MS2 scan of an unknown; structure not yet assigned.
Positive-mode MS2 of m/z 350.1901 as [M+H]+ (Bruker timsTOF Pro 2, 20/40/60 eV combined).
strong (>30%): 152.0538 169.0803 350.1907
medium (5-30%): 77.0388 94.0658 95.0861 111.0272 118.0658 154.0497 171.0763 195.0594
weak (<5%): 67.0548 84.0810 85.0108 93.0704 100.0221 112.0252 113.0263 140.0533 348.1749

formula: C18H27N3O2S
groups: urea; pyrrolidine; thiazole
smiles: Cc1nc(C2CCCN2C(=O)NC2CCCC23CCOCC3)cs1
